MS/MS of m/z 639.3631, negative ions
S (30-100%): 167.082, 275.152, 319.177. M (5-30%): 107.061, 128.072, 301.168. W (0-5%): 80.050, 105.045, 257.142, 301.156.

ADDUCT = [2M-H]-
FORMULA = C16H24N4O3
FRAGMENTS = 319.177 C16H23N4O3-; 301.168 C16H21N4O2-; 275.152 C14H19N4O2-; 257.142 C14H17N4O-; 167.082 C8H11N2O2-; 107.061 C6H7N2-
SMILES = CNC(=O)C1(NC(=O)c2n[nH]c3c2CC(C)OC3C)CCCC1
INSTRUMENT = Bruker timsTOF Pro 2
COLLISION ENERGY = 60 eV
CCS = 250.8
